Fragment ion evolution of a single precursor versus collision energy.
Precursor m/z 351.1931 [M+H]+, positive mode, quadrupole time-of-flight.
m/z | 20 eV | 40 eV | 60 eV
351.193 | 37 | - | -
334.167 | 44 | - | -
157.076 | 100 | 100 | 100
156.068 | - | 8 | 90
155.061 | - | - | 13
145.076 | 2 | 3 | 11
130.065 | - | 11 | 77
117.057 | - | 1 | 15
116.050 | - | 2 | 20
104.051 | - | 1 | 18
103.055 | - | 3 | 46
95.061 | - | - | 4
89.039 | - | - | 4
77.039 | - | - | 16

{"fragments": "334.167 C19H20N5O+, 157.076 C10H9N2+, 156.068 C10H8N2+, 155.061 C10H7N2+, 145.076 C9H9N2+, 117.057 C8H7N+, 116.050 C8H6N+, 104.051 C7H6N+", "formula": "C19H22N6O", "smiles": "Cn1nccc1C1NC(=O)CCC1NCc1nccn1-c1ccccc1"}
